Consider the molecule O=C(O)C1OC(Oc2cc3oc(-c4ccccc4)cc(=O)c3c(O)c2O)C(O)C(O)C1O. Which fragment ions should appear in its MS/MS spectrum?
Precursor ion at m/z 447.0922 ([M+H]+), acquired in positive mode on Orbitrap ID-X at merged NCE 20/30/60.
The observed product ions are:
m/z (Th)	RA	Ion
103.054	2
123.007	6	C6H3O3+
169.013	2
253.049	5	C15H9O4+
271.060	100	C15H11O5+
447.093	3	C21H19O11+
